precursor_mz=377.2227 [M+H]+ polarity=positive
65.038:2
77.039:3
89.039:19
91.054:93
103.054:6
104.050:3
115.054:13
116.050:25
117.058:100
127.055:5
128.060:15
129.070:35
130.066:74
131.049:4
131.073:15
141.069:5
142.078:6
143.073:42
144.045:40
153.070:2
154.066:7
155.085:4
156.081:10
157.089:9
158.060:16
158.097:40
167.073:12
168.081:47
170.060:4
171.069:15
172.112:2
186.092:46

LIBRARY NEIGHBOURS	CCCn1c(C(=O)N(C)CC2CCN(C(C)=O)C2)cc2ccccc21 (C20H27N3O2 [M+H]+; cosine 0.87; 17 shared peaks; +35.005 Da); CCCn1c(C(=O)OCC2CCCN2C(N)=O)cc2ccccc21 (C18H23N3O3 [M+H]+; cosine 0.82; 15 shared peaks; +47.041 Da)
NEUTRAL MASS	376.2151
CANDIDATE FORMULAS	C24H28N2O2 (+0.9 ppm), C18H34Cl2N4 (-1.7 ppm), C18H30F2N2O4 (-5.2 ppm), C20H34ClFO3 (-7.0 ppm), C14H32N8S2 (-9.9 ppm); 45 CHNOPSFCl formulas within 10 ppm
FORMULA	C24H28N2O2
RDBE	12
SMILES	CCCn1c(C(=O)N2CCCC(CO)(c3ccccc3)C2)cc2ccccc21
INSTRUMENT	Bruker timsTOF Pro 2
COLLISION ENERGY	60 eV
CCS	192.7
